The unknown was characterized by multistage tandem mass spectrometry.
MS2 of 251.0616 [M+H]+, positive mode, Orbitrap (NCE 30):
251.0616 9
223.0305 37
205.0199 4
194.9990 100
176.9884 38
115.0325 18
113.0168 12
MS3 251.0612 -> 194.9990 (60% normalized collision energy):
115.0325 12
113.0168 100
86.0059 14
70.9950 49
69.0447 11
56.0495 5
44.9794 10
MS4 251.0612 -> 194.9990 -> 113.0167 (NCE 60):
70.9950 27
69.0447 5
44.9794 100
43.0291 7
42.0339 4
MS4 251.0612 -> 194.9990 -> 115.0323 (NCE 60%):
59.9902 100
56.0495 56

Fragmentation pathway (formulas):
C8H16N2O3PS+ -(C4H8)-> C4H8N2O3PS+ -(H3O3P)-> C4H5N2S+
C8H16N2O3PS+ -(C4H8)-> C4H8N2O3PS+ -(HO3P)-> C4H7N2S+
1. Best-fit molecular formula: C8H15N2O3PS
2. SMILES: C(C)OP(=O)(Cc1csc(N)n1)OCC
